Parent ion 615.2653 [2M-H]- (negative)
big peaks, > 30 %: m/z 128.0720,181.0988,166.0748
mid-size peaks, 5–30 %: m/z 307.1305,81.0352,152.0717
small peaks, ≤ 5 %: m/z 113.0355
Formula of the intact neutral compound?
C15H20N2O5
Fragmentation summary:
307.1305 C15H19N2O5-, 181.0988 C9H13N2O2-, 166.0748 C8H10N2O2-, 152.0717 C8H10NO2-, 128.0720 C6H10NO2-, 81.0352 C5H5O-
Give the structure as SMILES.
Cc1ccc(C(=O)N(C)CC(=O)N2CCCC(C(=O)O)C2)o1
MS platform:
Bruker timsTOF Pro 2
CE:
60 eV
Collision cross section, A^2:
231.9
